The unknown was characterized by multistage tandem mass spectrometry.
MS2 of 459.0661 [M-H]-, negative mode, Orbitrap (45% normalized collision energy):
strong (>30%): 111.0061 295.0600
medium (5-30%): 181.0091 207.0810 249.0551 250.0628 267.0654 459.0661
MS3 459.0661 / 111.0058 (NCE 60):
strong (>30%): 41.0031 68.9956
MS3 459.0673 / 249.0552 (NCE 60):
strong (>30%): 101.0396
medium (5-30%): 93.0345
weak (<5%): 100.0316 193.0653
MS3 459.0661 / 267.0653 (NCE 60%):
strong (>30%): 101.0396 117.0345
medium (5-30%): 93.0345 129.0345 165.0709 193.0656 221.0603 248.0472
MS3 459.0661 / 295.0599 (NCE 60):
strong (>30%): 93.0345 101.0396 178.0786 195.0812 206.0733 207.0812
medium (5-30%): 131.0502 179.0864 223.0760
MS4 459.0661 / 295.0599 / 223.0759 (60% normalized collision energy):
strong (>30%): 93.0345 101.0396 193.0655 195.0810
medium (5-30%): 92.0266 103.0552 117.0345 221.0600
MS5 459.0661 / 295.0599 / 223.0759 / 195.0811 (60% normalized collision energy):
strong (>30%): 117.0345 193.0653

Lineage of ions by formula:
C21H13F6O5-, minus C18H11F3O4 gives C3H2F3O-
Top-ranked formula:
C21H14F6O5
Can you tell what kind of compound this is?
Phenylpropanoids and polyketides > Coumarins and derivatives > Hydroxycoumarins
Best-matching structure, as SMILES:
CC(OC(=O)c1ccc(Cc2c(O)c3ccccc3oc2=O)cc1)(C(F)(F)F)C(F)(F)F
Q: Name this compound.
Tecarfarin
